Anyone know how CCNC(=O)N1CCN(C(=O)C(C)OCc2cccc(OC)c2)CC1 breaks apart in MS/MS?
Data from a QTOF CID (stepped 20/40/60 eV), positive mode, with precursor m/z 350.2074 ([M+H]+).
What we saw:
mass/charge | norm. int. %
121.065 | 100
91.054 | 21
279.171 | 6
77.039 | 5
157.098 | 5
78.047 | 3
106.042 | 2
228.135 | 2
